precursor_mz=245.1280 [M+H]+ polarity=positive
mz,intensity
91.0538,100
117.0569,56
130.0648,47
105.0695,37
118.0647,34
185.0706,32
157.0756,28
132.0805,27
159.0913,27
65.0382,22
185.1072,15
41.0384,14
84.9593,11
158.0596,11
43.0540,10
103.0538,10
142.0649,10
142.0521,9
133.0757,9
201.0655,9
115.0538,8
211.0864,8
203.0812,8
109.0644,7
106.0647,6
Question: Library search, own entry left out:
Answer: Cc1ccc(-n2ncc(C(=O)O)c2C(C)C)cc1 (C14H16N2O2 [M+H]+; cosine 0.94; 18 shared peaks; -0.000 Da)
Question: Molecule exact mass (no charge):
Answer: 244.1212
Question: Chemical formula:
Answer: C14H16N2O2
Question: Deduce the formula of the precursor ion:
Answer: C14H17N2O2+
Question: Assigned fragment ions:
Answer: 185.1072 C12H13N2+; 185.0706 C11H9N2O+; 159.0913 C10H11N2+; 157.0756 C10H9N2+; 91.0538 C7H7+
Question: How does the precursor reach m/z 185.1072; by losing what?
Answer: C2H4O2
Question: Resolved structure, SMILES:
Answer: Cc1ccccc1-n1ncc(C(=O)O)c1C(C)C
Question: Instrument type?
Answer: Orbitrap ID-X
Question: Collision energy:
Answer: 60% (normalized)
